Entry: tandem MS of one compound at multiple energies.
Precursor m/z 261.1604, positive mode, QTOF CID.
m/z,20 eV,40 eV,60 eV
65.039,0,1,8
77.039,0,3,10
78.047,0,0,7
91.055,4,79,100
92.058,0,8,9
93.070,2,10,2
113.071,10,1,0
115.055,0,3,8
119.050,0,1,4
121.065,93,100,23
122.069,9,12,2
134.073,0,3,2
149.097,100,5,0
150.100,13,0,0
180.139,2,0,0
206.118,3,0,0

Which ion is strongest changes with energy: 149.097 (C10H13O+) at the low end, 91.055 (C7H7+) at the high end.
adduct	[M+H]+
fragments	149.097 C10H13O+, 121.065 C8H9O+, 113.071 C5H9N2O+, 93.070 C7H9+, 91.055 C7H7+
formula	C15H20N2O2
smiles	C#CCNC(=O)N(C)C(C)Cc1ccccc1OC
